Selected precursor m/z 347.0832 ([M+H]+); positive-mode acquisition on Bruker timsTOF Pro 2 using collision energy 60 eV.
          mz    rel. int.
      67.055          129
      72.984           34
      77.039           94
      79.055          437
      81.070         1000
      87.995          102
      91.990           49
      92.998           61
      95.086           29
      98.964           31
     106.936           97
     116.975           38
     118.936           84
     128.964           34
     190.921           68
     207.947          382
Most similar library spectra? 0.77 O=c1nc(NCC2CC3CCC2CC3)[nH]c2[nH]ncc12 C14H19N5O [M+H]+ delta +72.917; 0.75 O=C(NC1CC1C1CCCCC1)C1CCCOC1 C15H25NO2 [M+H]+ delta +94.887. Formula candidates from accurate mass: C13H11FN8OS (-0.4 ppm), C14H19ClN2O4S (+1.5 ppm), C14H22Cl2F2OS (+6.6 ppm), C18H19O3PS (-9.6 ppm); 115 CHNOPSFCl formulas within 10 ppm. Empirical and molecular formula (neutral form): C14H19ClN2O4S. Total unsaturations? 6. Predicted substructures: amide, sulfonamide, furan, aryl chloride. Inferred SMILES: CC(NC(=O)c1cc(S(N)(=O)=O)c(Cl)o1)C1CC2CCC1C2.
